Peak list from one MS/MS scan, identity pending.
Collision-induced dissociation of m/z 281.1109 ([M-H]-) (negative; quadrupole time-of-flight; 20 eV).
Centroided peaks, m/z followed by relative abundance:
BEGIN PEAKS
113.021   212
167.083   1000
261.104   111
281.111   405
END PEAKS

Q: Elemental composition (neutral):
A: C14H16F2N2O2
Q: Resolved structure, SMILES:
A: NC(=O)C1(NC(=O)c2cc(F)ccc2F)CCCCC1
